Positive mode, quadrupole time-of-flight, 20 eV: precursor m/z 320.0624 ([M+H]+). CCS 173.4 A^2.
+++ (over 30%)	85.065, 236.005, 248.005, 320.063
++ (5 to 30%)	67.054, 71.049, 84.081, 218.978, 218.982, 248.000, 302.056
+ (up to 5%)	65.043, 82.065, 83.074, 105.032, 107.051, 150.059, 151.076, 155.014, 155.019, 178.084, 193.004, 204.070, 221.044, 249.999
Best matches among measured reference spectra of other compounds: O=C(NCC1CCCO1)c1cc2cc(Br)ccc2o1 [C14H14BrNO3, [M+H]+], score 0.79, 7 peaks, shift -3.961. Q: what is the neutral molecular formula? C12H17NO5S2. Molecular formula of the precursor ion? C12H18NO5S2+. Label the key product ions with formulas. 248.005 C8H10NO4S2+, 236.005 C7H10NO4S2+, 218.978 C7H7O4S2+, 85.065 C5H9O+, 67.054 C5H7+. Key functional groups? sulfone; sulfonamide; benzene ring. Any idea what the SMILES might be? CS(=O)(=O)c1ccc(S(=O)(=O)NCC2CCCO2)cc1.
